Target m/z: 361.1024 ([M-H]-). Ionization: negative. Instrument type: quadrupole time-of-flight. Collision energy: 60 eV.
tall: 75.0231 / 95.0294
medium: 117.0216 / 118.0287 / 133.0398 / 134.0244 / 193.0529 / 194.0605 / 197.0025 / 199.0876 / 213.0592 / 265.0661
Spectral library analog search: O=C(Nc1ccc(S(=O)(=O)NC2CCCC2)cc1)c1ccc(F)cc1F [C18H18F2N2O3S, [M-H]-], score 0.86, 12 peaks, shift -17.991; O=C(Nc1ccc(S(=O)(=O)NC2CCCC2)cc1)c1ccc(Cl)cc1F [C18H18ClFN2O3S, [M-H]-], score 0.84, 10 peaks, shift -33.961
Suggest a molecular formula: C18H19FN2O3S
Structure, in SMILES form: O=C(Nc1ccc(S(=O)(=O)NC2CCCC2)cc1)c1ccccc1F
